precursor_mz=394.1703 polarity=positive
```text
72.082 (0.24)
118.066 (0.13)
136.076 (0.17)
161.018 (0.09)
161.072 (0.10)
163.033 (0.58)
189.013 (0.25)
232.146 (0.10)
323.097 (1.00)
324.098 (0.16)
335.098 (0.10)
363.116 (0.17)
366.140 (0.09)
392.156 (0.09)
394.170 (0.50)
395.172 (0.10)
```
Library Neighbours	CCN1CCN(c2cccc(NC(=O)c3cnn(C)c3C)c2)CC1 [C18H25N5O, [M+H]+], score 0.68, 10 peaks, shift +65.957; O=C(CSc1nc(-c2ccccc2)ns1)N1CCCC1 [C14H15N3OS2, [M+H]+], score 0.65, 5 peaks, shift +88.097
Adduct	[M+H]+
Neutral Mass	393.1623
Candidate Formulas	C21H23N5OS (+1.8 ppm), C16H28ClN3O6 (-9.3 ppm), C21H26F2NO2P (-9.9 ppm); 102 CHNOPSFCl formulas within 10 ppm
Formula	C21H23N5OS
Fragments	323.097 C17H15N4OS+, 189.013 C9H5N2OS+, 163.033 C8H7N2S+
Smiles	CCN1CCN(c2cccc(NC(=O)c3cnc(-c4ccncc4)s3)c2)CC1
Instrument	Bruker timsTOF Pro 2
Collision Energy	40 eV
Ccs	203.5
